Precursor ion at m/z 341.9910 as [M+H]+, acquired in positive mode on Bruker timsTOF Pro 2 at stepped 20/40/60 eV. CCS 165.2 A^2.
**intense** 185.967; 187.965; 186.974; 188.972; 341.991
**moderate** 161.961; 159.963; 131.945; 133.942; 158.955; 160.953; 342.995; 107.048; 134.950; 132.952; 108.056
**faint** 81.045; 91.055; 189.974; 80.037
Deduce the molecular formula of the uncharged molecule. C12H12BrN3O2S
Precursor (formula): C12H13BrN3O2S+
Canonical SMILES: Cc1cccc(S(=O)(=O)N2CCn3ncc(Br)c32)c1
